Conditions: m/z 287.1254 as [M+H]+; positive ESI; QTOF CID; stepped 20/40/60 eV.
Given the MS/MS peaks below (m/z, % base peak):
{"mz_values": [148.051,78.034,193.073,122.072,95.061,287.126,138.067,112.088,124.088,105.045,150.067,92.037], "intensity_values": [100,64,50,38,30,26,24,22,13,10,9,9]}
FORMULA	C13H14N6O2
SMILES	CCc1cc(NC(=O)Cn2nc3ccccn3c2=O)[nH]n1
